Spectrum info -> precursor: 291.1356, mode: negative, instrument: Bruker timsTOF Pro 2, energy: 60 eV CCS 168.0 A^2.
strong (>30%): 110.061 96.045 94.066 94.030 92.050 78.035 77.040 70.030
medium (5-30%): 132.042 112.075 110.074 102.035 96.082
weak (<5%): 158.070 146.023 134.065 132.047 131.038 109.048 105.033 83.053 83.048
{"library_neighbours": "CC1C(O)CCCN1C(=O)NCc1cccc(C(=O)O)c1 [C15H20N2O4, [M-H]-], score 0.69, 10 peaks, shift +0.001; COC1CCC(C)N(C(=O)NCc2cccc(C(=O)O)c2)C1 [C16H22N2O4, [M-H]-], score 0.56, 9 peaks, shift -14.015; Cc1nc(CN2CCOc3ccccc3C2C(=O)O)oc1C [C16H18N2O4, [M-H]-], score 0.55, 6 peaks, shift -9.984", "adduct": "[M-H]-", "formula": "C15H20N2O4", "precursor_ion": "C15H19N2O4-", "rdbe": "7", "smiles": "CC1CC(O)CN(C(=O)NCc2cccc(C(=O)O)c2)C1", "name": "rac-3-({[(3R,5S)-3-hydroxy-5-methylpiperidine-1-carbonyl]amino}methyl)benzoic acid"}
